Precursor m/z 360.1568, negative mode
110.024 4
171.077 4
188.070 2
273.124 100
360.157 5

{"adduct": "[M+HCOO]-", "formula": "C17H21N3O3", "smiles": "N#CCC1(O)CCN(C(=O)NCc2cccc3c2CCOC3)C1", "instrument": "Bruker timsTOF Pro 2", "collision_energy": "20 eV", "ccs": "185.3"}
